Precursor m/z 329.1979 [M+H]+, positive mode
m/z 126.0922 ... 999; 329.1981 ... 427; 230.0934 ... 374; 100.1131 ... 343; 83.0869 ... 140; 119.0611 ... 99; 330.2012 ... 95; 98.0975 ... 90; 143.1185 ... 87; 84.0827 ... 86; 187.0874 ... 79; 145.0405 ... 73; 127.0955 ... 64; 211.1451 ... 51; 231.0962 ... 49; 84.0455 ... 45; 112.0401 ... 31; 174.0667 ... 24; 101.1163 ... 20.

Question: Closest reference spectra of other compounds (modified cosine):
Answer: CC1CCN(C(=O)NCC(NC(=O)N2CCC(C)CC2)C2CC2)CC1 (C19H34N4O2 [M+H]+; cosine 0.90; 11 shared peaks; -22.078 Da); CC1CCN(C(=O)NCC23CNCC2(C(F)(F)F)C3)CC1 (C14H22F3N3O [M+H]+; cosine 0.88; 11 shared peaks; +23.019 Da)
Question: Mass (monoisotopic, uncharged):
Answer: 328.1899
Question: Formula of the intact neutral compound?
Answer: C18H24N4O2
Question: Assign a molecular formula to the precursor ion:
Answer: C18H25N4O2+
Question: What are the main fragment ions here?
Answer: 230.0934 C12H12N3O2+; 126.0922 C7H12NO+; 100.1131 C6H14N+
Question: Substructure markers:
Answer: 84.0827 = tetrahydropyridinium (piperidine type)
Question: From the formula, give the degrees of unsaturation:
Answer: 9
Question: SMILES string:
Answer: CC1CCCN(C(=O)NCC(C)c2nc(-c3ccccc3)no2)C1
Question: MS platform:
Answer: Bruker timsTOF Pro 2
Question: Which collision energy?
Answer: stepped 20/40/60 eV
Question: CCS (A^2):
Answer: 181.0
